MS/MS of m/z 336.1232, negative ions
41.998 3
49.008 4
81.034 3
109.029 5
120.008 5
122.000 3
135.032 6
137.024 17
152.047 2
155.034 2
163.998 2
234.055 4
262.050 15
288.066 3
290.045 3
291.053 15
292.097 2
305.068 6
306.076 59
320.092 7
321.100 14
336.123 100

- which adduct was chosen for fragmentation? [M-H]-
- Theoretical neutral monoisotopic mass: 337.1314
- Possible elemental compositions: C8H19F4N7OS (-0.9 ppm), C11H18F3N7S (+2.5 ppm), C20H19NO4 (-2.8 ppm), C9H20F4N5O2P (+4.2 ppm), C13H24NO7P (+4.3 ppm); 29 CHNOPSFCl formulas within 5 ppm
- what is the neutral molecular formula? C20H19NO4
- Annotated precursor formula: C20H18NO4-
- Top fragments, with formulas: 321.100 C19H15NO4-; 320.092 C19H14NO4-; 306.076 C18H12NO4-
- What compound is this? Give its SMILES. COc1cc(C(=O)Nc2ccc3ccccc3c2)cc(OC)c1OC
- Instrument: Orbitrap ID-X
- Energy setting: stepped or merged NCE 20/45/60
